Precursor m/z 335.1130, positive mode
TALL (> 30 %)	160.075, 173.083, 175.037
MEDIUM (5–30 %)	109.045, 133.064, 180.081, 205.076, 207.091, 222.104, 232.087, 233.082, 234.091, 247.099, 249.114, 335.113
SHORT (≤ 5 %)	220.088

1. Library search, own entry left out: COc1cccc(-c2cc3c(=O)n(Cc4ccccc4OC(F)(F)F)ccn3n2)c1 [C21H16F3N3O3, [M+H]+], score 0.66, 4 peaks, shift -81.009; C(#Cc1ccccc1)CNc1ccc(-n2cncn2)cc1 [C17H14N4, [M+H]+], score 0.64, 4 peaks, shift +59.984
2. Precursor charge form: [M+H]+
3. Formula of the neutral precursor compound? C16H13F3N4O
4. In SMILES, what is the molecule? FC(F)(F)Oc1cccc(CNc2cccc(-c3nnc[nH]3)c2)c1
5. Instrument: Bruker timsTOF Pro 2
6. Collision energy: 40 eV
